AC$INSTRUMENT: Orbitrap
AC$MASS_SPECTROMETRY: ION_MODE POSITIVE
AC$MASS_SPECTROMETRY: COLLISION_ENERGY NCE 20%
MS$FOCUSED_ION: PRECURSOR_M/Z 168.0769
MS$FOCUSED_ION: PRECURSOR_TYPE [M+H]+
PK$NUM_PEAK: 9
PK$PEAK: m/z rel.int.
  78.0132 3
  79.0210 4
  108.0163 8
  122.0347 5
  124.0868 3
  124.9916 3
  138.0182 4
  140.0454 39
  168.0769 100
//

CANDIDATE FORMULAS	C7H9N3O2 (+0.9 ppm)
FORMULA	C7H9N3O2
FRAGMENTS	140.0454 C5H6N3O2+, 122.0347 C5H4N3O+
NAME	4H,5H,6H,7H-pyrazolo[1,5-a]pyrimidine-3-carboxylic acid
SMILES	O=C(O)c1cnn2c1NCCC2
